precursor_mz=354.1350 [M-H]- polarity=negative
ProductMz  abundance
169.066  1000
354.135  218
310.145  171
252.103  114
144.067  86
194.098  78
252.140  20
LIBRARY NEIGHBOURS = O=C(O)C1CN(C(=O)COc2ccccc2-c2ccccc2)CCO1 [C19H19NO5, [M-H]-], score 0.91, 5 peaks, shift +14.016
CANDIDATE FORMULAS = C20H21NO5 (+0.9 ppm), C8H21F4N7O2S (+2.6 ppm), C12H22FN3O8 (+9.0 ppm), C14H19F2N7S (+9.0 ppm), C16H25N3O2S2 (+9.7 ppm); 64 CHNOPSFCl formulas within 10 ppm
FORMULA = C20H21NO5
GROUPS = carboxylic acid; amide; benzene ring; morpholine
SMILES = O=C(O)CC1COCCN1C(=O)COc1ccccc1-c1ccccc1
INSTRUMENT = Bruker timsTOF Pro 2
COLLISION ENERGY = 20 eV
CCS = 189.8
